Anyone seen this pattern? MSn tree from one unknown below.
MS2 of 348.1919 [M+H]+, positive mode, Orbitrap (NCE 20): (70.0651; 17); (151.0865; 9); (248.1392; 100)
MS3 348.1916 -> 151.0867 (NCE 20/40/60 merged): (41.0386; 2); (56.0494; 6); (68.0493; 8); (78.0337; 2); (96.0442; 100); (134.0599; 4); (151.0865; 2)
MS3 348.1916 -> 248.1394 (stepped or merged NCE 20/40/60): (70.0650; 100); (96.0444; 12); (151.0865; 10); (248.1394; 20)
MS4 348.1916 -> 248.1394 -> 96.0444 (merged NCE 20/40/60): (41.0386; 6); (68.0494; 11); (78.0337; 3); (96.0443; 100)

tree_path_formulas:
C18H26N3O4+ -(C10H15NO3)-> C8H11N2O+
C18H26N3O4+ -(C5H8O2)-> C13H18N3O2+ -(C8H12N2O)-> C5H6NO+
- Provide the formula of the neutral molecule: C18H25N3O4
- Translate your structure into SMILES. CC(C)(C)OC(=O)N1CCCC1C(=O)N1CC(Oc2cccnc2)C1
